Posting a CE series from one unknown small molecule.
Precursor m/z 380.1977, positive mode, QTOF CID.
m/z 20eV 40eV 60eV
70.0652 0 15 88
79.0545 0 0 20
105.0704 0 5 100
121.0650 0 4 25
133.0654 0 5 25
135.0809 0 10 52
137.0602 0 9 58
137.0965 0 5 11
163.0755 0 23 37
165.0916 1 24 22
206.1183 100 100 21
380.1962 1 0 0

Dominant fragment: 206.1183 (C12H16NO2+) at low energy, 105.0704 (C8H9+) at high energy.
Q: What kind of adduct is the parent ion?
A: [M+H]+
Q: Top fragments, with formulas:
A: 206.1183 C12H16NO2+, 165.0916 C10H13O2+, 163.0755 C10H11O2+, 137.0965 C9H13O+, 137.0602 C8H9O2+, 135.0809 C9H11O+, 133.0654 C9H9O+, 121.0650 C8H9O+
Q: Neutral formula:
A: C22H25N3O3
Q: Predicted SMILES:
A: COc1ccc2c(c1)OCCN(C(C)c1nnc(-c3ccc(C)c(C)c3)o1)C2
